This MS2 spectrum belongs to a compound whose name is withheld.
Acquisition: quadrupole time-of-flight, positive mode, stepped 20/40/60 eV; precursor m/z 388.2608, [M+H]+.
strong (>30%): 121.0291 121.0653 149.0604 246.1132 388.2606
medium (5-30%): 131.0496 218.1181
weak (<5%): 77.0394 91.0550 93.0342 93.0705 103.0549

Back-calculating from [M+H]+, 388.2608 - 1.0073 yields a neutral mass of 387.2535 Da.
Note: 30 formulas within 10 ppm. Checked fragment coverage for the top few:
C15H33N9OS +1.7 ppm, 96%
C22H33N3O3 +3.4 ppm, 100%
C17H34ClN7O +5.6 ppm, 94%
C16H34N7O2P +6.1 ppm, 88%
C20H32F3N3O +9.8 ppm, 96%
Fragment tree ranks C22H33N3O3 first (+3.4 ppm, RDBE 8).
Fragment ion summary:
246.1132 C14H16NO3+, loss of C8H18N2
218.1181 C13H16NO2+, loss of C9H18N2O
149.0604 C9H9O2+, loss of C13H25N3O
131.0496 C9H7O+, loss of C13H27N3O2
121.0653 C8H9O+, loss of C14H25N3O2
121.0291 C7H5O2+, loss of C15H29N3O
103.0549 C8H7+, loss of C14H27N3O3
Everything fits CCOc1ccccc1C(=O)N1CCCC1C(=O)N1CCC(CN(C)CC)C1, a C22H33N3O3 molecule.
